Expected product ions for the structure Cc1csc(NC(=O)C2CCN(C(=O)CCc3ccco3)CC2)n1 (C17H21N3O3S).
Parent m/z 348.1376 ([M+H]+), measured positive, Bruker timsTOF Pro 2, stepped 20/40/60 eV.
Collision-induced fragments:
"m/z","norm. int.","assignment"
"73.0108","3",""
"81.0337","18","C5H5O+"
"84.0809","22","C5H10N+"
"88.0217","4",""
"94.0654","4","C6H8N+"
"112.0762","69","C6H10NO+"
"115.0330","100","C4H7N2S+"
"117.0287","5",""
"226.1017","9","C10H16N3OS+"
"234.1131","5","C13H16NO3+"
"348.1384","94","C17H22N3O3S+"
Ion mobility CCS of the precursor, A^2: 169.5
